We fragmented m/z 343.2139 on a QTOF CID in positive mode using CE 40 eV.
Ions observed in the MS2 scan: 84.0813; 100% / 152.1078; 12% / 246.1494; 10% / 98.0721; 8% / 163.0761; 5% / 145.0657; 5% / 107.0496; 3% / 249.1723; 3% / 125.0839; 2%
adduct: [M+H]+
formula: C19H26N4O2
smiles: C(CCOc1ccccc1)C(=O)N1CCCC(n2nc(C)nc2C)C1
